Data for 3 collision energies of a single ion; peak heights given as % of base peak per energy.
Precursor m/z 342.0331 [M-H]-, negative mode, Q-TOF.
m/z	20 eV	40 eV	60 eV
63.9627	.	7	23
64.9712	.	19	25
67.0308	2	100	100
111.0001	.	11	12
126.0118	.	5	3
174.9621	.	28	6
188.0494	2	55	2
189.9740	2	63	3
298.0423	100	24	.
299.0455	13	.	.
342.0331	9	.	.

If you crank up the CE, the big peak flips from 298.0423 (C12H13ClN3O2S-) to 67.0308 (C3H3N2-).
FRAGMENTS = 298.0423 C12H13ClN3O2S-; 189.9740 C6H5ClNO2S-; 188.0494 C6H10N3O2S-; 174.9621 C6H4ClO2S-; 111.0001 C6H4Cl-; 67.0308 C3H3N2-; 64.9712 HO2S-; 63.9627 O2S-
FORMULA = C13H14ClN3O4S
SMILES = c1ccn(CCCNS(=O)(=O)c2cc(Cl)cc(C(=O)O)c2)n1
NAME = 3-chloro-5-{[3-(1H-pyrazol-1-yl)propyl]sulfamoyl}benzoic acid
